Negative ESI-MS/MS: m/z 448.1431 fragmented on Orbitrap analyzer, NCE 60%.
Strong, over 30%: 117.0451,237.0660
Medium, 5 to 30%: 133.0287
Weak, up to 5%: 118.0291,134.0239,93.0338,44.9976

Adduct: [M+Cl]-. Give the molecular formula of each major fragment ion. 237.0660 C14H9N2O2-. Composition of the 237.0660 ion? C14H9N2O2-. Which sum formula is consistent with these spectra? C25H23N3O3. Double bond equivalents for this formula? 16. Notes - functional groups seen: amide, nitrile, benzene ring. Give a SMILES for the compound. CCc1cccc(C)c1NC(=O)COc1ccccc1C(=O)Nc1ccc(C#N)cc1.
